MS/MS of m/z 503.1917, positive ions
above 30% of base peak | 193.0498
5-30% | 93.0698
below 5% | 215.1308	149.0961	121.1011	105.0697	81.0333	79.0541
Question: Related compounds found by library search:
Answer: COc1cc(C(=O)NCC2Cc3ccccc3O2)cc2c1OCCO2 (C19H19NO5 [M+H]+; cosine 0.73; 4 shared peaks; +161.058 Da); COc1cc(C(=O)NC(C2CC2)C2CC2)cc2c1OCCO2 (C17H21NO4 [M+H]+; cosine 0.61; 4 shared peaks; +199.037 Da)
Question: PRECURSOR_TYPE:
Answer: [M+H-H2O]+
Question: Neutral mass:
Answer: 520.1945
Question: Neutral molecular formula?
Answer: C26H32O11
Question: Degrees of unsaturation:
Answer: 11
Question: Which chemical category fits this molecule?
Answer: Lipids and lipid-like molecules / Saccharolipids
Question: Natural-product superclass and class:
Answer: Polyketides > Chromanes
Question: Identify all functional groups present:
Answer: ester; phenol; alcohol; glycoside; benzene ring
Question: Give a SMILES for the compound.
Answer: Cc1cc(=O)c2c(O)cc(OC3OC(COC(=O)C4=CCC(C(C)(C)O)CC4)C(O)C(O)C3O)cc2o1
Question: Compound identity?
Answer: cypellocarpin C
Question: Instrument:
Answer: Orbitrap ID-X
Question: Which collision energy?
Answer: NCE 60%
